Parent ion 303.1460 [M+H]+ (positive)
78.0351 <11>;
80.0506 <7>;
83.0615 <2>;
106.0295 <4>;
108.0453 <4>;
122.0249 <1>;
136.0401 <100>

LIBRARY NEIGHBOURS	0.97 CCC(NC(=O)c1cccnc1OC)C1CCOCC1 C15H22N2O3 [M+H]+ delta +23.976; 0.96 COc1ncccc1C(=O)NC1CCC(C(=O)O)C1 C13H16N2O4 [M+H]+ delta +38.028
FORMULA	C15H18N4O3
SMILES	COc1ncccc1C(=O)NC1CC(O)C1n1cc(C)cn1
INSTRUMENT	Bruker timsTOF Pro 2
COLLISION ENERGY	40 eV
CCS	169.2
